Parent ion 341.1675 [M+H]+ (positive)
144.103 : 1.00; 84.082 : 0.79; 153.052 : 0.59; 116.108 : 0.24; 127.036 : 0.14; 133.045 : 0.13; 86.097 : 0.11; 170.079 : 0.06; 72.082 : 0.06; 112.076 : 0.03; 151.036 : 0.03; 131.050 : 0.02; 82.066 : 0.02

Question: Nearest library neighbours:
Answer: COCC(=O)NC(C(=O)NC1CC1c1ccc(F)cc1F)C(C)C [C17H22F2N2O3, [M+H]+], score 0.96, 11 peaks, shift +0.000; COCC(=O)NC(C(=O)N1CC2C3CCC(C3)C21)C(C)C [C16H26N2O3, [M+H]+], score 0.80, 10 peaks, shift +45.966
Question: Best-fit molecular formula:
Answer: C17H22F2N2O3
Question: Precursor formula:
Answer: C17H23F2N2O3+
Question: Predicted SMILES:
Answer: COCC(=O)NC(C(=O)NC1CC1c1c(F)cccc1F)C(C)C
Question: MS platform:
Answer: Bruker timsTOF Pro 2
Question: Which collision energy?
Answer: 40 eV
Question: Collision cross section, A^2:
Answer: 253.1
